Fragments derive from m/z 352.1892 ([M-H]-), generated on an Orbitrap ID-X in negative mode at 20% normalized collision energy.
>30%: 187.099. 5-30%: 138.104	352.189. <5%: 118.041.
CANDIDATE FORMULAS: C18H23N7O (+0.2 ppm), C15H32FN3OS2 (-1.7 ppm), C23H25F2N (+2.7 ppm), C13H23F4N7 (+3.9 ppm), C16H28N5O2P (-4.5 ppm); 20 CHNOPSFCl formulas within 5 ppm
FORMULA: C18H23N7O
FRAGMENTS: 187.099 C10H11N4-, 138.104 C7H12N3-
GROUPS: nitrile, urea, pyridine, piperazine, pyrazole
SMILES: CCCc1cc(NC(=O)N2CCN(c3ccc(C#N)cn3)CC2)n(C)n1
